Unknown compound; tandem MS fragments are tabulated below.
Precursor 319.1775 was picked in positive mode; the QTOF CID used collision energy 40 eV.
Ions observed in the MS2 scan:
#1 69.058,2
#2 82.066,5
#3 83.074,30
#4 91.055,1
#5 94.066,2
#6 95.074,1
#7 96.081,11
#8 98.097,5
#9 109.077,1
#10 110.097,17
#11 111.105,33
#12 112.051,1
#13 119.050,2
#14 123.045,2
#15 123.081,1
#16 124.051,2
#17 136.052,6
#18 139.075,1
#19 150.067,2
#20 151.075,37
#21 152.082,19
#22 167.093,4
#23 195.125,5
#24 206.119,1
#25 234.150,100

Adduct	[M+H]+
Formula	C16H22N4O3
Smiles	COc1ccc(OCCN2CCCCC2c2nc(=O)[nH][nH]2)cc1
